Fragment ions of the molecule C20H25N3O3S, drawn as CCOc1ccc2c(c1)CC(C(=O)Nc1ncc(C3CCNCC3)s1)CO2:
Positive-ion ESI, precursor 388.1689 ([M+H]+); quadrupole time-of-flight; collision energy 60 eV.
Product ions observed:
77.0393 27 C6H5+
80.0500 15
82.0656 26 C5H8N+
91.0548 34 C7H7+
93.0705 23 C7H9+
96.0815 30
103.0546 37 C8H7+
108.0813 100
121.0652 94 C8H9O+
149.0601 41 C9H9O2+
177.0915 15 C11H13O2+
184.0908 30 C8H14N3S+
CCS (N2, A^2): 184.8
